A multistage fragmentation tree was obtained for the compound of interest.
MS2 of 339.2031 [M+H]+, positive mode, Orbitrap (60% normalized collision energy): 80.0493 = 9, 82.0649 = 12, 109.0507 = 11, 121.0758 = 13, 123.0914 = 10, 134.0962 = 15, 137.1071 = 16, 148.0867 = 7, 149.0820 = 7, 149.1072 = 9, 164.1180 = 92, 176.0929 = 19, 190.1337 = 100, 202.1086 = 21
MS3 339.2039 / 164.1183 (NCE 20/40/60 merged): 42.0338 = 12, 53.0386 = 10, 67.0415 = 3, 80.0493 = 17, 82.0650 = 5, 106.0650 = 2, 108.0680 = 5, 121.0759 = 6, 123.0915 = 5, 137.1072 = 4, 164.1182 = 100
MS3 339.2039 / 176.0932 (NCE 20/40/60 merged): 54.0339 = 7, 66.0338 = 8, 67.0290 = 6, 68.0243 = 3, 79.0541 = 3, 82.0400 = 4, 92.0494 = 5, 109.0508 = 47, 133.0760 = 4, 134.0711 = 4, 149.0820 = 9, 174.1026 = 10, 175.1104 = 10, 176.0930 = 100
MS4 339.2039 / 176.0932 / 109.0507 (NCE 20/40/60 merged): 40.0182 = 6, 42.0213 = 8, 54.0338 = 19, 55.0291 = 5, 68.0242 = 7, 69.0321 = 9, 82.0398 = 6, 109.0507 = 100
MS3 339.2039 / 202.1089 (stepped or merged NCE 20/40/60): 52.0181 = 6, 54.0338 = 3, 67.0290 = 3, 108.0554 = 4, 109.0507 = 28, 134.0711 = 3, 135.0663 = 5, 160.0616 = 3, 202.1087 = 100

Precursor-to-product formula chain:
C17H23N8+, minus C8H9N5 gives C9H14N3+
C17H23N8+, minus C9H13N3 gives C8H10N5+
C17H23N8+, minus C7H11N3 gives C10H12N5+
formula	C17H22N8
smiles	Cc1cc(N2CCN(c3nc(C)nc(C)c3C)CC2)n2ncnc2n1
